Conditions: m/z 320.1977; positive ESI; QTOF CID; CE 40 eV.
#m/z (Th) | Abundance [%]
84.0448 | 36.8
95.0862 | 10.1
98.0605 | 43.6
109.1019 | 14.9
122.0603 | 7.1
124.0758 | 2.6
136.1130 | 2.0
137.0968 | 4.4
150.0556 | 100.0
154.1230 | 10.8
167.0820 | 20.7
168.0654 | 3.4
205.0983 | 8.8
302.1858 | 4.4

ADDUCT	[M+H]+
FORMULA	C17H25N3O3
GROUPS	amide, lactam
SMILES	CC(C)(C)C1NC(=O)CCC1NC(=O)c1noc2c1CCCC2
NAME	N-[(2S,3R)-2-tert-butyl-6-oxopiperidin-3-yl]-4,5,6,7-tetrahydro-1,2-benzoxazole-3-carboxamide
